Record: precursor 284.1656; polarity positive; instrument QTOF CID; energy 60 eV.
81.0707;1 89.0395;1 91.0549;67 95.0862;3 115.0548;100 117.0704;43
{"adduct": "[M+H]+", "candidate_formulas": "C15H22FNO3 (-0.2 ppm), C18H21NO2 (+3.9 ppm), C12H23F2NO4 (-4.2 ppm); 17 CHNOPSFCl formulas within 10 ppm", "formula": "C18H21NO2", "fragments": "117.0704 C9H9+, 115.0548 C9H7+, 91.0549 C7H7+", "smiles": "C1CCCCC12CC(=O)N(CC=Cc1ccccc1)C2=O"}
